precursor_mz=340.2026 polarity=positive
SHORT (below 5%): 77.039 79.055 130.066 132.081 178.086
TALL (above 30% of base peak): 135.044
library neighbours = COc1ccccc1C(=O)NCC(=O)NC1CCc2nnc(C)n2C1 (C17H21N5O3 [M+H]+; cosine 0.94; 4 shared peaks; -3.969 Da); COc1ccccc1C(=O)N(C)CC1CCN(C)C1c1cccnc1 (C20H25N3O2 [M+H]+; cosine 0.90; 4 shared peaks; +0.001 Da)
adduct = [M+H]+
candidate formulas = C20H25N3O2 (+1.9 ppm), C17H29ClF3N (+3.7 ppm), C14H27F2N3O4 (-4.8 ppm), C13H22FN9O (+6.5 ppm), C14H30ClN3O4 (+8.4 ppm); 29 CHNOPSFCl formulas within 10 ppm
formula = C20H25N3O2
smiles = c1ccc(C2C(CN(C)Cc3cccc4c3OCO4)CCN2C)cn1
instrument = Bruker timsTOF Pro 2
collision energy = 40 eV
ccs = 175.8
